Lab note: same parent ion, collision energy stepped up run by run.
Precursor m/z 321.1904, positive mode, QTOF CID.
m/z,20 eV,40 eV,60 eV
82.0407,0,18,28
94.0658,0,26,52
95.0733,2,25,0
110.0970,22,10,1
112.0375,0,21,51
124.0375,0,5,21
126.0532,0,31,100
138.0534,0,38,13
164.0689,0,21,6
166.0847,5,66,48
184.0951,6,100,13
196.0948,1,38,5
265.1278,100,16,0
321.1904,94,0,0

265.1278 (C10H16F3N4O+) rules the low-energy spectrum, and 126.0532 (C4H7F3N+) rules the high-energy one.
adduct: [M+H]+
formula: C14H23F3N4O
smiles: CC(C)(C)n1cc(CN2CCCC(CO)C2C(F)(F)F)nn1
name: rac-[(2R,3S)-1-[(1-tert-butyl-1H-1,2,3-triazol-4-yl)methyl]-2-(trifluoromethyl)piperidin-3-yl]methanol
